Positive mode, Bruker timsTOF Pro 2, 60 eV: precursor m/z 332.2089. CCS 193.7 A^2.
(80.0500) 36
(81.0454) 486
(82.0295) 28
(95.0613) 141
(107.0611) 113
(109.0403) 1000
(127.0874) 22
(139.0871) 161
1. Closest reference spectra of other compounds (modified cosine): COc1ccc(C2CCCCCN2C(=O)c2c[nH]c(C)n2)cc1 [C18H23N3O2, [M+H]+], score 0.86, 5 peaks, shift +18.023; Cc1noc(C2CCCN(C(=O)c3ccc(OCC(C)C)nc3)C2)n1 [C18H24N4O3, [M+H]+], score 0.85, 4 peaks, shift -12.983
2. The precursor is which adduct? [M+H]+
3. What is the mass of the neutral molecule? 331.2008
4. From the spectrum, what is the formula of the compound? C17H25N5O2
5. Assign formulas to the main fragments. 139.0871 C7H11N2O+; 109.0403 C5H5N2O+; 107.0611 C6H7N2+; 95.0613 C5H7N2+; 81.0454 C4H5N2+
6. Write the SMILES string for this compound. COCCn1cc(CNC(=O)c2cnn(C3CCCC3)c2C)cn1
